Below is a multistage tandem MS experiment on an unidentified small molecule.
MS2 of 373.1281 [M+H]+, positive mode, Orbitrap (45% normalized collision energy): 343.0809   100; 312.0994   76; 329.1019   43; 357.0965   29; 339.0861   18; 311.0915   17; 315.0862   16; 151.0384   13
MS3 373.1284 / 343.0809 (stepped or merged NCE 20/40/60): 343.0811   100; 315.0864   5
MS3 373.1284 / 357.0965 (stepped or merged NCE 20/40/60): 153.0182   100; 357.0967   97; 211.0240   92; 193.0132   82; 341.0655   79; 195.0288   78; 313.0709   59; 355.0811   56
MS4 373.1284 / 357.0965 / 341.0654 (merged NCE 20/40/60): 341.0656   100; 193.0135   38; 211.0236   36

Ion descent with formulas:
C20H21O7+, minus C2H6 gives C18H15O7+
C20H21O7+, minus CH4 gives C19H17O7+, minus CH4 gives C18H13O7+
FORMULA	C20H20O7
CLASS	Flavonoids / O-methylated flavonoids
SMILES	c1cc(OC)c(OC)cc1-c1cc(=O)c2c(OC)c(OC)c(OC)cc2o1
NAME	Sinensetin
MAIN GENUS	Citrus
